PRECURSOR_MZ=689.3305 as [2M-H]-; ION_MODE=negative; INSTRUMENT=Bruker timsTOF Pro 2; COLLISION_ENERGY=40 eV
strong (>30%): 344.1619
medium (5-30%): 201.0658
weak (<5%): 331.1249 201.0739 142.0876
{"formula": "C18H23N3O4", "smiles": "C(CCC(=O)N1CC(C)CC(C(=O)O)C1)c1ccc2[nH]c(=O)[nH]c2c1"}
